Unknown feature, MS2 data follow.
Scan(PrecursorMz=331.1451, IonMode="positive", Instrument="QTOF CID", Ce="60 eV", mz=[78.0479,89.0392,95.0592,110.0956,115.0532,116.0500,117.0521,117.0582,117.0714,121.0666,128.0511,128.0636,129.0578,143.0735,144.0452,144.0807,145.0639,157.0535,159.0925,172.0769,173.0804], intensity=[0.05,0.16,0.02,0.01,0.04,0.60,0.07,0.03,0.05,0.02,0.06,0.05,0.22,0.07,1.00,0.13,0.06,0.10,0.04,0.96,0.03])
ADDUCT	[M+H-NH3]+
FORMULA	C21H21N3O2
SMILES	CCn1cc(C(=O)N2Cc3ccccc3CC2C(N)=O)c2ccccc21
